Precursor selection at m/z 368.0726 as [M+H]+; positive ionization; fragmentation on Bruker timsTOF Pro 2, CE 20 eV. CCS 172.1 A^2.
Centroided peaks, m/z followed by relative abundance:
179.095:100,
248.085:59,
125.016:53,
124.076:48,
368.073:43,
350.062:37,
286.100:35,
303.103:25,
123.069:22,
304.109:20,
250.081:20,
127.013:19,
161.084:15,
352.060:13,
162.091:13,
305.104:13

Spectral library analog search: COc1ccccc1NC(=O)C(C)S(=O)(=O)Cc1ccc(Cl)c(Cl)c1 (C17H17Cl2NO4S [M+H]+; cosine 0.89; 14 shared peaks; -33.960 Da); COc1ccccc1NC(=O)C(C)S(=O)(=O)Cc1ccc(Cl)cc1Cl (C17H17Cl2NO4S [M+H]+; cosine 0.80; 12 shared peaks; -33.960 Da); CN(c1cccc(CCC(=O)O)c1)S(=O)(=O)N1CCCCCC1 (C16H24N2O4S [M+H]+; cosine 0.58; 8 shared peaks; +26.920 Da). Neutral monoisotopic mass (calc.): 367.0645. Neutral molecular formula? C17H18ClNO4S. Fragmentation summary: 179.095 C10H13NO2+, 125.016 C7H6Cl+, 124.076 C7H10NO+. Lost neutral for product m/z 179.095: C7H6ClO2S. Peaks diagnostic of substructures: 125.016 = chlorobenzyl. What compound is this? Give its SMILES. COc1ccccc1NC(=O)C(C)S(=O)(=O)Cc1cccc(Cl)c1. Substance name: 2-[(3-chlorophenyl)methanesulfonyl]-N-(2-methoxyphenyl)propanamide.
